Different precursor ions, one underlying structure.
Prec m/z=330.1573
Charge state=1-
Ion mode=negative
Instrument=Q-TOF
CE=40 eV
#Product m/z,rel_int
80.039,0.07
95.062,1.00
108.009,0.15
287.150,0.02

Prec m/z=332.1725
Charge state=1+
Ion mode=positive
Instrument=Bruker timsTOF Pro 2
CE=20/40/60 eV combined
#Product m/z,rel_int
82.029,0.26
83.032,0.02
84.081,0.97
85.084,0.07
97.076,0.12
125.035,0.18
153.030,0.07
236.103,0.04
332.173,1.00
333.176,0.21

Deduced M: 331.1646 from 330.1573 as [M-H]-; 331.1652 from 332.1725 as [M+H]+.
{"formula": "C16H21N5O3", "fragments": "from the [M+H]+ precursor, 153.030 C6H5N2O3+; 125.035 C5H5N2O2+; 97.076 C5H9N2+; 84.081 C5H10N+; 82.029 C4H4NO+", "name": "1-{2-[3-(2-ethyl-1H-imidazol-1-yl)piperidin-1-yl]-2-oxoethyl}-1,2,3,4-tetrahydropyrimidine-2,4-dione", "smiles": "CCc1nccn1C1CCCN(C(=O)Cn2ccc(=O)[nH]c2=O)C1"}
